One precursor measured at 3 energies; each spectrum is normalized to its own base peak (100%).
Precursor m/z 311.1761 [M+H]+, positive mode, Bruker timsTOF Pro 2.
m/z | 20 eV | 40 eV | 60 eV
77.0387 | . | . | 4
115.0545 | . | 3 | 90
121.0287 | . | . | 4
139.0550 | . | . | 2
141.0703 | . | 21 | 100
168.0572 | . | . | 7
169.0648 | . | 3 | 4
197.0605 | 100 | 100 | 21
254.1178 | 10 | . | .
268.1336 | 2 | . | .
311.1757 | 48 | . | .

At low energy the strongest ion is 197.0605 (C13H9O2+), but at high energy 141.0703 (C11H9+) outgrows it.
Assign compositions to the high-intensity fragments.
254.1178 C16H16NO2+, 197.0605 C13H9O2+, 141.0703 C11H9+
Give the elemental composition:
C19H22N2O2
Can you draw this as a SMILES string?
CN1CCCN(C(=O)c2ccc(Oc3ccccc3)cc2)CC1
